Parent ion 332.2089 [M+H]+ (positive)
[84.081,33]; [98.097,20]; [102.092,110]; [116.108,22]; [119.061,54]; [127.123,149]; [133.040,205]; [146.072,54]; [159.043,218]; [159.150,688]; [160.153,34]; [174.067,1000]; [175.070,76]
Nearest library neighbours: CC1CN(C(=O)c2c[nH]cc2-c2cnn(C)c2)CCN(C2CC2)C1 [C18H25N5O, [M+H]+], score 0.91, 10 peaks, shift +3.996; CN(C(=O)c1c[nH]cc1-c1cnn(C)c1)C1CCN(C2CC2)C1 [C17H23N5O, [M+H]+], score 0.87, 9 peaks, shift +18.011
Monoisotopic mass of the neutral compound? 331.2008
Elemental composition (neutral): C17H25N5O2
Which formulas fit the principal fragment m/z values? 174.067 C9H8N3O+, 159.150 C8H19N2O+, 146.072 C8H8N3+, 133.040 C7H5N2O+, 127.123 C7H15N2+, 119.061 C7H7N2+, 102.092 C5H12NO+, 84.081 C5H10N+
Identify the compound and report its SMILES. C(=O)(c1c[nH]cc1-c1cnn(C)c1)N1CCN(CCOC)C(C)C1
MS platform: Bruker timsTOF Pro 2
Which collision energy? 40 eV
CCS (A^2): 177.0
